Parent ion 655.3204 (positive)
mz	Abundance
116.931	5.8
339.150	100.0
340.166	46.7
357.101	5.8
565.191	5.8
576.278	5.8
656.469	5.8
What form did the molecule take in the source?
[2M+Na]+
Neutral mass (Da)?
316.1648
Determine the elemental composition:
C15H20N6O2
Which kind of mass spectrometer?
Bruker timsTOF Pro 2
Collision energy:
60 eV
Collision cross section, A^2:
249.6
